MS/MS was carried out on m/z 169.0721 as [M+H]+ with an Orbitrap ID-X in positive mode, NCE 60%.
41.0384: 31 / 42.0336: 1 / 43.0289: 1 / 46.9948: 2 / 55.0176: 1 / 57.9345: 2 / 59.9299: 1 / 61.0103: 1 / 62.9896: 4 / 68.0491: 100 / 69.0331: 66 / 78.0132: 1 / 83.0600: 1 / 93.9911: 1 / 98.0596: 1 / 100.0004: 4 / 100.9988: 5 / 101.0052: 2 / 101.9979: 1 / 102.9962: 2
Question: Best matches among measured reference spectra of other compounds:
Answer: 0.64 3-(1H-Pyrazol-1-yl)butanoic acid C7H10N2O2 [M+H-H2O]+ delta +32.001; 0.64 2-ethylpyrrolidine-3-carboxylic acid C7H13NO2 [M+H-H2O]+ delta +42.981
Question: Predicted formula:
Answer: C6H8N4O2
Question: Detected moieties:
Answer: carboxylic acid
Question: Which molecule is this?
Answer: 2-(5-cyclopropyl-1H-1,2,3,4-tetrazol-1-yl)acetic acid
Question: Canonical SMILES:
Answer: O=C(O)Cn1nnnc1C1CC1
